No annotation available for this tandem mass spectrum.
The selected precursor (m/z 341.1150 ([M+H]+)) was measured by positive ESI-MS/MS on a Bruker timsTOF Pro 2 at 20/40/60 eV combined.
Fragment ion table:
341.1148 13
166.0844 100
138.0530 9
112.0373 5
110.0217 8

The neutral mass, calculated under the [M+H]+ assumption, is 341.1150 - 1.0073 = 340.1077 Da.
Mass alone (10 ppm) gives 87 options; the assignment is C13H19F3N2O3S, error +2.6 ppm, RDBE 4.
Breaking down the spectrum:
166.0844 C7H11F3N+, loss of C6H9NO3S
138.0530 C5H7F3N+, loss of C8H13NO3S
112.0373 C3H5F3N+, loss of C10H15NO3S
110.0217 C3H3F3N+, loss of C10H17NO3S
Structural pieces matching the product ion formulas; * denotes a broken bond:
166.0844 *C1CCN(CC(F)(F)F)CC1
The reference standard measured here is 2,5-dimethyl-N-[1-(2,2,2-trifluoroethyl)piperidin-4-yl]furan-3-sulfonamide, C13H19F3N2O3S, Cc1cc(S(=O)(=O)NC2CCN(CC(F)(F)F)CC2)c(C)o1.
